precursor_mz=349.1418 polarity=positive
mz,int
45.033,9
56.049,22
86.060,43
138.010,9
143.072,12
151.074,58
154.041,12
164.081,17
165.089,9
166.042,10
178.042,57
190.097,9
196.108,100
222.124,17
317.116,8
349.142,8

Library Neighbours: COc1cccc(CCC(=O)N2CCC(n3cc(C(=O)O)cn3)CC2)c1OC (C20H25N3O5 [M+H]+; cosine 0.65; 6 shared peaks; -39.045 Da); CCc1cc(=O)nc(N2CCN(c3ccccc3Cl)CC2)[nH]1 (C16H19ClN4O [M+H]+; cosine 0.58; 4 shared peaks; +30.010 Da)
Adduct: [M+H]+
Formula: C17H21ClN4O2
Smiles: COCc1nc(OC)cc(N2CCN(c3cccc(Cl)c3)CC2)n1
Instrument: Orbitrap ID-X
Collision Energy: NCE 45
